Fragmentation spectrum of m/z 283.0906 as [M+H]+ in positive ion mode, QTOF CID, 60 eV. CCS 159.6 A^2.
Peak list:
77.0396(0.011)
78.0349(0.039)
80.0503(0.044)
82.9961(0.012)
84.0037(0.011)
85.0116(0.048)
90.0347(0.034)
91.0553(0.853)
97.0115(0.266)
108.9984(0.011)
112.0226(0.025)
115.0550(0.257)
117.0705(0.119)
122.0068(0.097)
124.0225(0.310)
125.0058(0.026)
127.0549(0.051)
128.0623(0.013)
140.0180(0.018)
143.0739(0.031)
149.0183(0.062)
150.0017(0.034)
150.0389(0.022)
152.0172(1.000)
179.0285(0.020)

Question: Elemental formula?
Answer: C16H14N2OS
Question: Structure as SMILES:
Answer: Cc1cc2c(=O)[nH]c(C3CC3c3ccccc3)nc2s1
Question: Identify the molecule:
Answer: 6-methyl-2-[(1R,2R)-2-phenylcyclopropyl]-3H,4H-thieno[2,3-d]pyrimidin-4-one
